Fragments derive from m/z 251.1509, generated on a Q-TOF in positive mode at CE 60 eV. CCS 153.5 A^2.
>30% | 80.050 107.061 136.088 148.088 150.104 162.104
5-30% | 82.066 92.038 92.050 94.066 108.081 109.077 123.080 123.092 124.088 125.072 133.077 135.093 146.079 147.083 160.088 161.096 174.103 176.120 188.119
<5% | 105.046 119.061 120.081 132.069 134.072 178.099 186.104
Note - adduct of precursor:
[M+H]+
What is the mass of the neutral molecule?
250.1430
Exercise: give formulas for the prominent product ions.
150.104 C8H12N3+; 148.088 C8H10N3+; 136.088 C7H10N3+; 107.061 C6H7N2+; 80.050 C5H6N+
The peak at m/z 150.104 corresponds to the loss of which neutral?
C4H7NO2
Elemental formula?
C12H18N4O2
Substructures:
amide, alcohol, aniline nitrogen, piperidine, pyrimidine
Identify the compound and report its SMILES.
Cc1cnc(N2CCCC(O)(C(N)=O)C2)nc1C
